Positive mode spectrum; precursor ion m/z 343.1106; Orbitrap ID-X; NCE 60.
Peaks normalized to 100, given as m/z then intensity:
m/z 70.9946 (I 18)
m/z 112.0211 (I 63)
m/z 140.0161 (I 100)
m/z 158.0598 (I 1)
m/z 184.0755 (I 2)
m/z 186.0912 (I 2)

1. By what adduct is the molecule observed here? [M+H]+
2. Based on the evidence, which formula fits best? C18H18N2O3S
3. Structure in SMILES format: Cc1nc(C)c(C(=O)N2CCCC3(C2)OC(=O)c2ccccc23)s1
